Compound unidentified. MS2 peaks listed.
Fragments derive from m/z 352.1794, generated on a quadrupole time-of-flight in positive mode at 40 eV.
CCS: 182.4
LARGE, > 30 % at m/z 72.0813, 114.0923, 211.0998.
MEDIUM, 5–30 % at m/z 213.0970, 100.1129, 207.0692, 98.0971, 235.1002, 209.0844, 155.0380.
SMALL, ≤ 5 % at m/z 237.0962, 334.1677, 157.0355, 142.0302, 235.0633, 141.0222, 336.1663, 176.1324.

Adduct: [M+H]+
Neutral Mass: 351.1714
Precursor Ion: C18H27ClN3O2+
Fragments: 235.1002 C13H16ClN2+, 211.0998 C11H16ClN2+, 209.0844 C11H14ClN2+, 207.0692 C11H12ClN2+, 114.0923 C6H12NO+, 100.1129 C6H14N+, 98.0971 C6H12N+, 72.0813 C4H10N+
Diagnostic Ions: 72.0813 = valine immonium
Formula: C18H26ClN3O2
Rdbe: 7
Smiles: CC(=O)NC(C(=O)Nc1cc(Cl)ccc1N1CCCCC1)C(C)C
